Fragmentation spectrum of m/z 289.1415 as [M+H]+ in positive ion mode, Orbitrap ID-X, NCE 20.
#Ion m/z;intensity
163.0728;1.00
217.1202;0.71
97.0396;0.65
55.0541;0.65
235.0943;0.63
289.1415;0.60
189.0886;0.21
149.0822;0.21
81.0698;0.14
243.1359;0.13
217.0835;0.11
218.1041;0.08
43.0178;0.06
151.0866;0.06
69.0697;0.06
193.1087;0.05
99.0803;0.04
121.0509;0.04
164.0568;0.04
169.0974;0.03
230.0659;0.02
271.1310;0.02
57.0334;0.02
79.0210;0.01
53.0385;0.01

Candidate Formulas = C15H19F3O2 (+1.8 ppm), C18H21FS (-2.0 ppm), C13H16N6O2 (+2.6 ppm); 12 CHNOPSFCl formulas within 5 ppm
Formula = C13H16N6O2
Smiles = CC(OCC1CC1)C(=O)Nc1ncnn1-c1ncccn1
